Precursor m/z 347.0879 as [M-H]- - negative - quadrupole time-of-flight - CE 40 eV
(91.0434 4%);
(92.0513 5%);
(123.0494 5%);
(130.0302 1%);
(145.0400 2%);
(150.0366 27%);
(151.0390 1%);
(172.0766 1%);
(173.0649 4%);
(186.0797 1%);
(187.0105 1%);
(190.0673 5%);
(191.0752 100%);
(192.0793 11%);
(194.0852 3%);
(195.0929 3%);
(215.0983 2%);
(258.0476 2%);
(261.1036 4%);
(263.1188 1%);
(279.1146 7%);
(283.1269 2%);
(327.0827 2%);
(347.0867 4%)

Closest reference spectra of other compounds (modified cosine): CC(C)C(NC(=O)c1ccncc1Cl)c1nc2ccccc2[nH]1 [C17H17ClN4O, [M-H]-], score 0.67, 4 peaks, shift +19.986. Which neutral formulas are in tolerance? C12H12F4N6O2 (-1.8 ppm), C8H19F2N6O3PS (+1.9 ppm), C17H17FN2O3S (+2.3 ppm), C9H22ClFN6OS2 (-5.0 ppm); 109 CHNOPSFCl formulas within 10 ppm. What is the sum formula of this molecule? C17H17FN2O3S. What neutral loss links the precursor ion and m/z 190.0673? C6H7NO2S. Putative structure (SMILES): N(C(=O)C1CC1)c1cc(S(=O)(=O)Nc2ccccc2)c(F)cc1C.
